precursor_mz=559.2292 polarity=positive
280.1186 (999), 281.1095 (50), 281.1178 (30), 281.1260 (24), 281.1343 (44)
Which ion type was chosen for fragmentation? [2M+H]+. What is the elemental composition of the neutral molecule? C14H17NO5. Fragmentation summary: 280.1186 C14H18NO5+. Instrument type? Bruker timsTOF Pro 2. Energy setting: 20 eV. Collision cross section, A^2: 226.3.
